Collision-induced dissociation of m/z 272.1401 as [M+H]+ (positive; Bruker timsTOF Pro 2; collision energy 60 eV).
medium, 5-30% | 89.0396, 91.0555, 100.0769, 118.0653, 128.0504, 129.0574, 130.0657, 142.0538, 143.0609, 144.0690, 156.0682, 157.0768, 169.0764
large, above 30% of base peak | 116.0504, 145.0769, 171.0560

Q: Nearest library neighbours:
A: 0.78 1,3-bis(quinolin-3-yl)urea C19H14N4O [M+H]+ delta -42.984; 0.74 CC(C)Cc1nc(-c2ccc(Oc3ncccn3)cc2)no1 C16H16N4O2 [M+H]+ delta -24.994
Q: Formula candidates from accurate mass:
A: C9H23Cl2N5 (-0.8 ppm), C7H19ClFN7O (+1.7 ppm), C15H17N3O2 (+2.8 ppm), C8H14FN9O (+8.4 ppm); 18 CHNOPSFCl formulas within 10 ppm
Q: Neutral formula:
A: C15H17N3O2
Q: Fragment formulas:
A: 171.0560 C10H7N2O+, 157.0768 C10H9N2+, 145.0769 C9H9N2+, 130.0657 C9H8N+, 128.0504 C9H6N+
Q: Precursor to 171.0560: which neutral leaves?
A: C5H11NO
Q: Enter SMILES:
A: CN1CCOC(C(=O)Nc2cccc3cnccc23)C1
Q: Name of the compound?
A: N-(isoquinolin-5-yl)-4-methylmorpholine-2-carboxamide
